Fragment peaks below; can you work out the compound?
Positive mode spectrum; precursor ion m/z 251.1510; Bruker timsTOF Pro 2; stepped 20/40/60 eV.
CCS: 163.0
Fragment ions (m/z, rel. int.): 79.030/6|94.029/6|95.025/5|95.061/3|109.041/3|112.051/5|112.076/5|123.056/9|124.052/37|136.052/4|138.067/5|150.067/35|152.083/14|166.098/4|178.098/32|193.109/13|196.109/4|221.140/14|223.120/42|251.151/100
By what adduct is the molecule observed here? [M+H]+. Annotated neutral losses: C2H4 (ethylene) to 223.120. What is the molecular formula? C12H18N4O2. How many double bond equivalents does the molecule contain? 6. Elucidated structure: CCOc1cc(N2CC(NC3COC3)C2)ncn1.
